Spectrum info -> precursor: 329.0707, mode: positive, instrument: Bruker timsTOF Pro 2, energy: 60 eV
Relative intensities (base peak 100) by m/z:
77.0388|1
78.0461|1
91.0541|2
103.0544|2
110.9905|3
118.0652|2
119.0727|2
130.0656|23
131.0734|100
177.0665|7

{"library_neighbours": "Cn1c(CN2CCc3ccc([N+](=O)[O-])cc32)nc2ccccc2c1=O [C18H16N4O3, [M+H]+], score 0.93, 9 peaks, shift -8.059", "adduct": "[M+H]+", "formula": "C15H12N4O3S", "fragments": "177.0665 C9H9N2O2+, 131.0734 C9H9N+, 130.0656 C9H8N+", "name": "6-nitro-1-{[5-(thiophen-2-yl)-1,3,4-oxadiazol-2-yl]methyl}-2,3-dihydro-1H-indole", "smiles": "[O-][N+](=O)c1ccc2c(c1)N(Cc1nnc(-c3cccs3)o1)CC2"}
